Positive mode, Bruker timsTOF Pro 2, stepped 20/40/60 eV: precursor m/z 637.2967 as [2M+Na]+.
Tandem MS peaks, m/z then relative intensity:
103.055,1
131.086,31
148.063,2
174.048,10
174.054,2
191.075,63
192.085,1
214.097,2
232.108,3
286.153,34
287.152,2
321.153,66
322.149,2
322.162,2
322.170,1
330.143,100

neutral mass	307.1532
formula	C15H21N3O4
smiles	Cn1nc(C2CCCN(C(=O)OCC3CC3)C2)cc1C(=O)O
